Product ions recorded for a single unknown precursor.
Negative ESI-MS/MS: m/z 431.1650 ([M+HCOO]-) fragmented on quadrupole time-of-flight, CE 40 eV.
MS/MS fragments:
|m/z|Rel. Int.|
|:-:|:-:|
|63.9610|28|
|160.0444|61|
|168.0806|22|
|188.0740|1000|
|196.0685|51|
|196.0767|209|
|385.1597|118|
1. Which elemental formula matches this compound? C21H26N2O3S
2. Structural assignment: c1cc(C)c2ccccc2c1CNC(=O)N1CCCC2(CCS(=O)(=O)C2)C1
